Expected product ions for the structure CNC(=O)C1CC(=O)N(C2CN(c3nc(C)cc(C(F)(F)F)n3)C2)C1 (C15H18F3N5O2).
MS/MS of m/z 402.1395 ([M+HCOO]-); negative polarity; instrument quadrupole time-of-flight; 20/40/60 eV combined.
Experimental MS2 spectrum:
Tall (> 30 %): [112.0401 [C5H6NO2-]]
Medium (5–30 %): [84.0459 [C4H6NO-]	356.1325 [C15H17F3N5O2-]]
CCS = 192.7
